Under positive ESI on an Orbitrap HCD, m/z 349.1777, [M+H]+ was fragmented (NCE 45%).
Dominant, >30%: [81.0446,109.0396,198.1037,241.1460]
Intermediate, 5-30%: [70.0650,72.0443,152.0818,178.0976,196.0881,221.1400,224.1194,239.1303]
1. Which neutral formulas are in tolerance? C21H23F3O (+0.9 ppm), C16H21FN6O2 (-1.7 ppm), C11H21F5N6O (+2.1 ppm), C18H24F4O2 (-2.4 ppm); 28 CHNOPSFCl formulas within 5 ppm
2. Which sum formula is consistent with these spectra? C16H21FN6O2
3. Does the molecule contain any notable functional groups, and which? amide; piperazine; pyrazole; pyrimidine; aryl fluoride
4. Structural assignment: CC(C)c1nc(N2CCN(C(=O)Cn3cccn3)CC2)[nH]c(=O)c1F
